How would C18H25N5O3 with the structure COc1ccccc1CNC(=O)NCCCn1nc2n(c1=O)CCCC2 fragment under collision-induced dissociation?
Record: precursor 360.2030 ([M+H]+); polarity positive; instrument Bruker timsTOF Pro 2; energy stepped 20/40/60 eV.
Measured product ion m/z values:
91.055 (48, C7H7+), 121.065 (97, C8H9O+), 138.092 (26, C8H12NO+), 152.082 (99, C7H10N3O+), 180.114 (86, C9H14N3O+), 197.140 (41, C9H17N4O+), 223.119 (100, C10H15N4O2+), 360.204 (11, C18H26N5O3+)
